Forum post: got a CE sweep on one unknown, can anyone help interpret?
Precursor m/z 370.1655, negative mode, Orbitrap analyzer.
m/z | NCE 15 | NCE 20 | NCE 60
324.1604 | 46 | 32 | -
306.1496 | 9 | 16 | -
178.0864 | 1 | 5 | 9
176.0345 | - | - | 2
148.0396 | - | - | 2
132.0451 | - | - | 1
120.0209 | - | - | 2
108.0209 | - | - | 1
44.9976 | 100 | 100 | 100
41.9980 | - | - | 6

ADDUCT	[M+HCOO]-
FRAGMENTS	324.1604 C20H22NO3-; 306.1496 C20H20NO2-
FORMULA	C20H23NO3
SMILES	CC(C)Oc1ccc(C(=O)NCC2(O)Cc3ccccc3C2)cc1
